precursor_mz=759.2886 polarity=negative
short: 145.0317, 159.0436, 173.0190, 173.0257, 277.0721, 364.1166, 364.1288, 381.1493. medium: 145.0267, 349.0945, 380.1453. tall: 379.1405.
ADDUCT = [2M-H]-
FORMULA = C20H20N4O4
SMILES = C1(c2cc(OC)ccc2OC)CCCN1C(=O)c1cc2c(=O)[nH]cnc2cn1
INSTRUMENT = Bruker timsTOF Pro 2
COLLISION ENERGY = 60 eV
CCS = 270.4
